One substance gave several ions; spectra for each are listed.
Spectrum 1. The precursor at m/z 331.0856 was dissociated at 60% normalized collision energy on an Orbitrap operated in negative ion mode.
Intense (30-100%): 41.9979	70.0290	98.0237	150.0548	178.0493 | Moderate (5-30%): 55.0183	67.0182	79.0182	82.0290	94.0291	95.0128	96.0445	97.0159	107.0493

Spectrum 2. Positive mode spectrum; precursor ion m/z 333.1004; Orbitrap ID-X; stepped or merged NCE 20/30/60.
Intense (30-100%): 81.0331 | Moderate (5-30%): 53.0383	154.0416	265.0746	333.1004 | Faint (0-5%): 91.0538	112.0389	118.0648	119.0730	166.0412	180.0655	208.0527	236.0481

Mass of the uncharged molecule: 332.0929 from 331.0856 as [M-H]-, 332.0931 from 333.1004 as [M+H]+.
Q: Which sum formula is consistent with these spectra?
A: C17H17ClN2O3
Q: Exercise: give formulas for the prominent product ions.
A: from the [M-H]- precursor, 55.0183 C3H3O-; 41.9979 CNO-
Q: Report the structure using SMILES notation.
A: Cc1ccc(N2CC(C(=O)NCc3ccco3)CC2=O)cc1Cl
